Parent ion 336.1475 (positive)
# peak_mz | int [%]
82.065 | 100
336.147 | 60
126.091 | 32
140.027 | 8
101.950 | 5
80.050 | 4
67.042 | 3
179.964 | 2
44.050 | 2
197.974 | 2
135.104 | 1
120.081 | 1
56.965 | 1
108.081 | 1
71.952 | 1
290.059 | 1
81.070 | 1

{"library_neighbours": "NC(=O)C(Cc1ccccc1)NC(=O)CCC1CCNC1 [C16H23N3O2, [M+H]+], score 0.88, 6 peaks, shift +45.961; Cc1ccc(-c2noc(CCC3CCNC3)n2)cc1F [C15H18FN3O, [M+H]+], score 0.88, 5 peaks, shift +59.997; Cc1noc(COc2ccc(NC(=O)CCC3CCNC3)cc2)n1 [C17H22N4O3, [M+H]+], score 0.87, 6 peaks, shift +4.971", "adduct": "[M+H]+", "formula": "C17H22ClN3O2", "smiles": "O=C(CCC1CCNC1)NC1CCN(c2cccc(Cl)c2)C1=O", "instrument": "Orbitrap ID-X, MSn scans merged into one pseudo-MS2", "collision_energy": "stepped or merged NCE 15/20/30/40/60"}
